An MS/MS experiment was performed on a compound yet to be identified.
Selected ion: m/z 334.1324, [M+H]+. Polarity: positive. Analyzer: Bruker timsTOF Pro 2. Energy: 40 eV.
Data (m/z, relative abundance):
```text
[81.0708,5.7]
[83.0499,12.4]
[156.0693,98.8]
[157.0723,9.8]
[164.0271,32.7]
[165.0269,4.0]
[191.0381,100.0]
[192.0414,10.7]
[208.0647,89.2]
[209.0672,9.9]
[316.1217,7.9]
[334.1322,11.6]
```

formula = C17H20ClN3O2
smiles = c1(Cl)cccc(-n2ccnc2)c1CNC(=O)CCC1CCOC1
